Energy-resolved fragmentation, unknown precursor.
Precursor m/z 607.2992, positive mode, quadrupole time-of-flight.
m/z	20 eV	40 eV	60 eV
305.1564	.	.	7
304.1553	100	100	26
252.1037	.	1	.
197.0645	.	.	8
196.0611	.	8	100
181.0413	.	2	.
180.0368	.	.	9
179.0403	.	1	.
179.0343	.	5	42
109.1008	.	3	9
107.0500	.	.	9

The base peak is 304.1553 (C17H22NO4+) when the collision energy is low and 196.0611 (C9H10NO4+) when it is high.
Question: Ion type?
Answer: [2M+H]+
Question: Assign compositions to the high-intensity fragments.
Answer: 304.1553 C17H22NO4+; 196.0611 C9H10NO4+; 179.0343 C9H7O4+
Question: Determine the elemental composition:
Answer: C17H21NO4
Question: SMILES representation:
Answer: O=C(O)COc1ccc(C(=O)NC2CCC=CCCC2)cc1
